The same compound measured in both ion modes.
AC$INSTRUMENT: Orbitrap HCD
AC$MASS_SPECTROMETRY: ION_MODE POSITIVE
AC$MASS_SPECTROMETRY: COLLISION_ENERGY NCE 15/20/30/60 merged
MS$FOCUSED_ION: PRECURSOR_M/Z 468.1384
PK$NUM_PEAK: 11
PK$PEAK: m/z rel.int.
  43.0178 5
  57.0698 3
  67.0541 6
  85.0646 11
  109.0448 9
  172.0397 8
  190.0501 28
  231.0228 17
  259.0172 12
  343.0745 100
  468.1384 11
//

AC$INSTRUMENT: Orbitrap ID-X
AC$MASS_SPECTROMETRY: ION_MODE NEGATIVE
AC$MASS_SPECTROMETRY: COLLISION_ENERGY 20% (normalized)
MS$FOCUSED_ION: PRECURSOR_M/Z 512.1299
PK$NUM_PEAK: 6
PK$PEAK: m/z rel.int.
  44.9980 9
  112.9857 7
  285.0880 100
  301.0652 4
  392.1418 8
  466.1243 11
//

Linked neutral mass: 467.1311 from 468.1384 as [M+H]+; 467.1317 from 512.1299 as [M+HCOO]-
Formula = C24H22FN3O4S
Fragments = from the [M+H]+ precursor, 343.0745 C17H15N2O4S+; 259.0172 C12H7N2O3S+; 109.0448 C7H6F+; 85.0646 C5H9O+; 67.0541 C5H7+
Smiles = O=C(CSc1nc2c(oc3ccccc32)c(=O)n1CC1CCCO1)NCc1ccc(F)cc1
